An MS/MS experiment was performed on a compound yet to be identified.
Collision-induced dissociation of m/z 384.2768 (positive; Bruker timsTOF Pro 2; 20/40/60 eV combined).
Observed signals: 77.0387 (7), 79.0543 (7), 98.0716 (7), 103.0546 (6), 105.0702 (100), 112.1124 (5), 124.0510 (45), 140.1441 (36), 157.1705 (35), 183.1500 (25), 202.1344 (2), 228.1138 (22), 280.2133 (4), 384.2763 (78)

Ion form [M+H]+; neutral M computed as 384.2768 - 1.0073 = 383.2695.
20 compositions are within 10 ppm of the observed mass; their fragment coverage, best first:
C22H33N5O +2.6 ppm, 99%
C19H34FN5O2 -0.3 ppm, 91%
C20H38N3O2P -1.7 ppm, 91%
C19H37N5OS -6.2 ppm, 91%
C21H38ClN3O -2.1 ppm, 89%
Fragment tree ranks C22H33N5O first (+2.6 ppm, RDBE 9).
The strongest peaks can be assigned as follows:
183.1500 C10H19N2O+, loss of C12H15N3
157.1705 C9H21N2+, loss of C13H13N3O
140.1441 C9H18N+, loss of C13H16N4O
124.0510 C5H6N3O+, loss of C17H28N2
105.0702 C8H9+, loss of C14H25N5O
Portions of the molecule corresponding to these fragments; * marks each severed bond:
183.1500 *C(=O)NCCC1CCN(CC)CC1
157.1705 *NCCC1CCN(CC)CC1
140.1441 *CCC1CCN(CC)CC1
124.0510 *C(=O)Nc1nn(*)cc1C
The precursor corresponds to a C22H33N5O species with structure CCN1CCC(CCNC(=O)Nc2nn(C(C)c3ccccc3)cc2C)CC1.
